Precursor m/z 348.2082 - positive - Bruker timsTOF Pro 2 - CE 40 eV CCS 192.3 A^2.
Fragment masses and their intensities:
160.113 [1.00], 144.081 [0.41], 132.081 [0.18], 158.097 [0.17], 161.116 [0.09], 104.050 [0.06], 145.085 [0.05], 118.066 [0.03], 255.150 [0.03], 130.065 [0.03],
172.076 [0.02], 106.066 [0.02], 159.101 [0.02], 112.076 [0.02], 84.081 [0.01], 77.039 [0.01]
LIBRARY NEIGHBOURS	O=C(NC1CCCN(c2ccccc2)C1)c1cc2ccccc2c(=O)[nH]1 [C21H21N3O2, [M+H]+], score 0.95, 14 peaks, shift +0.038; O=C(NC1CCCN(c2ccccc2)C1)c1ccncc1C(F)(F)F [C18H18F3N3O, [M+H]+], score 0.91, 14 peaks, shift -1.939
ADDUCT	[M+H]+
FORMULA	C22H25N3O
FRAGMENTS	160.113 C11H14N+, 158.097 C11H12N+, 144.081 C10H10N+, 132.081 C9H10N+, 104.050 C7H6N+
DIAGNOSTIC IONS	130.065 = indolylmethyl (quinolinium)
RDBE	12
SMILES	Cc1cccc2c(CC(=O)NC3CCCN(c4ccccc4)C3)c[nH]c12
